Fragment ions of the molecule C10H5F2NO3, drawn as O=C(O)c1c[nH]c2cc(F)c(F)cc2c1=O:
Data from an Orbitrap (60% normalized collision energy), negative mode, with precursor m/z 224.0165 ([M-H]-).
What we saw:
180.0260/100 C9H4F2NO-
138.0155/22
132.0250/10 C8H3FN-
160.0198/10 C9H3FNO-
65.9980/8
152.0311/6 C8H4F2N-
112.0188/4
118.0094/2
